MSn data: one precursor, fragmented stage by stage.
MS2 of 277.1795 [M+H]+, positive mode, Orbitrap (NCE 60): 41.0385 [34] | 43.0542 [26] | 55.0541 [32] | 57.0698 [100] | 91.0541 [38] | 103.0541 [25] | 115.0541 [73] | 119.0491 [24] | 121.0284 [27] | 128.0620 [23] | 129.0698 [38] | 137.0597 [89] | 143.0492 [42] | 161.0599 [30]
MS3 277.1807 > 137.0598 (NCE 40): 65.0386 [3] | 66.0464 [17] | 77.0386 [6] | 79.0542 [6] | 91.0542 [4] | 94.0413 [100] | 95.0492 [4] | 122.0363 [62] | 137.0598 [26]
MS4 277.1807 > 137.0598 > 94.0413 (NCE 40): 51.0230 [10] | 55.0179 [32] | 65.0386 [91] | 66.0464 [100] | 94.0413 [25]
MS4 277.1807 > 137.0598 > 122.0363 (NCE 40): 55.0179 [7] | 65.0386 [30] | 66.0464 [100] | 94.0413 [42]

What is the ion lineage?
C17H25O3+ -(C9H16O)-> C8H9O2+ -(C2H3O)-> C6H6O+
C17H25O3+ -(C9H16O)-> C8H9O2+ -(CH3)-> C7H6O2+
{"formula": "C17H24O3", "smiles": "CCCCCCCC(=O)C=Cc1ccc(O)c(OC)c1"}
